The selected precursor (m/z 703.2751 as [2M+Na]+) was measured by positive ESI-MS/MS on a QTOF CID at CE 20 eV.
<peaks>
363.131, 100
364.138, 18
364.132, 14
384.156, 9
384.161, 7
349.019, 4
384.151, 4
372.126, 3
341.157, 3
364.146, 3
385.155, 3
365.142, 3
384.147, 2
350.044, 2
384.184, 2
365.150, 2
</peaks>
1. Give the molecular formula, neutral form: C19H20N2O4
2. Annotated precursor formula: C38H40N4NaO8+
